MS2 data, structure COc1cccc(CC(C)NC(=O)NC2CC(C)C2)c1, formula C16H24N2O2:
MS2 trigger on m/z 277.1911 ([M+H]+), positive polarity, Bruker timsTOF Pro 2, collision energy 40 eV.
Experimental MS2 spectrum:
strong (>30%): 121.0653
medium (5-30%): 91.0544 149.0968
weak (<5%): 77.0387
Ion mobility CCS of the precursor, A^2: 165.1
